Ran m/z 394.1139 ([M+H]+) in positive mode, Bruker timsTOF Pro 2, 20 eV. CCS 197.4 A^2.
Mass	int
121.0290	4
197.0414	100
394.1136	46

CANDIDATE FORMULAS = C14H15F4N5O4 (+1.5 ppm), C12H29ClN3O3PS2 (-2.6 ppm), C19H18ClF2N3O2 (+2.7 ppm); 147 CHNOPSFCl formulas within 10 ppm
FORMULA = C19H18ClF2N3O2
PRECURSOR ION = C19H19ClF2N3O2+
FRAGMENTS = 197.0414 C10H7F2O2+, 121.0290 C7H5O2+
NAME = 5-chloro-2-{1-[4-(2,2-difluorocyclopropoxy)benzoyl]piperidin-4-yl}pyrimidine
SMILES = O=C(c1ccc(OC2CC2(F)F)cc1)N1CCC(c2ncc(Cl)cn2)CC1
